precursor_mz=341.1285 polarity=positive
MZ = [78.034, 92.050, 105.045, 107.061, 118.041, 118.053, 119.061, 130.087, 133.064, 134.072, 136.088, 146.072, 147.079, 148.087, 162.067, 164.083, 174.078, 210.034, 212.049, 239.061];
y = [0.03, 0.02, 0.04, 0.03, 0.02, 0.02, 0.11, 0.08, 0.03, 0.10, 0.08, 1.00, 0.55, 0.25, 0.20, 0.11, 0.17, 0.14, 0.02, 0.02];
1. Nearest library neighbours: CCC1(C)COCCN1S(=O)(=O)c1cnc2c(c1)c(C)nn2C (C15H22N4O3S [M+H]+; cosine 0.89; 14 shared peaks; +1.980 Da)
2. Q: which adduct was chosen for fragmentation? [M+H]+
3. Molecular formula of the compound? C14H20N4O4S
4. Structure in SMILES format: CCCN(CC(=O)OC)S(=O)(=O)c1cnc2c(c1)c(C)nn2C
5. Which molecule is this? methyl 2-{N-propyl-1,3-dimethyl-1H-pyrazolo[3,4-b]pyridine-5-sulfonamido}acetate
6. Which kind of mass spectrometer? Bruker timsTOF Pro 2
7. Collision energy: 40 eV
8. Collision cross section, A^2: 177.6
